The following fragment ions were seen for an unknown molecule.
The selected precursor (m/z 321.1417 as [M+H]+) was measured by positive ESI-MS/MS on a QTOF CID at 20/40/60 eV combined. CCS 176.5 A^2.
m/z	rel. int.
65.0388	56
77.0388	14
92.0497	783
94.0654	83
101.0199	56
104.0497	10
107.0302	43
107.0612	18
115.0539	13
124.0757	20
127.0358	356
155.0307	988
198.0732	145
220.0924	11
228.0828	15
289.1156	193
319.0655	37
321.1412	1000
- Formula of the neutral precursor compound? C17H18F2N2O2
- Can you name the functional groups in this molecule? amide, methoxy, benzene ring, pyridine, aryl fluoride
- Any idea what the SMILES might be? COCCN(Cc1cccnc1)C(=O)c1cc(F)c(C)cc1F
